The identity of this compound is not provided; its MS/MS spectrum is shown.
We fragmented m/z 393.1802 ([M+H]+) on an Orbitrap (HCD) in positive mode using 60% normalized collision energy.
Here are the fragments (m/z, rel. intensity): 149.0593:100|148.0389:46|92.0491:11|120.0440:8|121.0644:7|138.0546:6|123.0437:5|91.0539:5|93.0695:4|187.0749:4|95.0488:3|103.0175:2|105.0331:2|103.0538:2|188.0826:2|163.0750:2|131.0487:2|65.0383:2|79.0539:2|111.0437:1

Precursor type [M+H]+; M(neutral) = 393.1802 - 1.0073 = 392.1729 Da.
50 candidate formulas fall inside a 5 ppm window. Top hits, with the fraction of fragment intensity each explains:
C18H25ClN6O2 +0.4 ppm, 100%
C17H25N6O3P +0.9 ppm, 100%
C23H24N2O4 -1.7 ppm, 100%
C16H21FN8O3 +2.2 ppm, 100%
Tied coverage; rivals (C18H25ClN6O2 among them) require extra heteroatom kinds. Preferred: C23H24N2O4, -1.7 ppm, RDBE 13.
Interpretation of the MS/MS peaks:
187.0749 C12H11O2+, loss of C11H14N2O2
149.0593 C9H9O2+, loss of C14H16N2O2
148.0389 C8H6NO2+, loss of C15H19NO2
123.0437 C7H7O2+, loss of C16H18N2O2
121.0644 C8H9O+, loss of C15H16N2O3
120.0440 C7H6NO+, loss of C16H19NO3
93.0695 C7H9+, loss of C16H16N2O4
92.0491 C6H6N+, loss of C17H19NO4
91.0539 C7H7+, loss of C16H18N2O4; benzyl/tropylium
Substructure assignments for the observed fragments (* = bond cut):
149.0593 *Cc1cc2c(cc1*)OCCO2
148.0389 *C(=O)c1cccc(C(N)=O)c1
120.0440 *c1cccc(C(N)=O)c1
Answer: C23H24N2O4, NC(=O)c1cccc(C(=O)N2Cc3cc4c(cc3C3(CCCC3)C2)OCCO4)c1
